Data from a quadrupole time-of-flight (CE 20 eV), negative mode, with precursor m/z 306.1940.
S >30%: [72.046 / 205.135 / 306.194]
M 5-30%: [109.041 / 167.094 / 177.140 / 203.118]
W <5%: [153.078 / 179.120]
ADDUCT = [M-H]-
NEUTRAL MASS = 307.2008
CANDIDATE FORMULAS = C15H25N5O2 (+1.5 ppm), C13H30N3O3P (-3.9 ppm), C13H24F3N5 (+9.4 ppm); 9 CHNOPSFCl formulas within 10 ppm
FORMULA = C15H25N5O2
SMILES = CC(=O)N(C)Cc1cn(CC(=O)NC2CCC(C)CC2)nn1
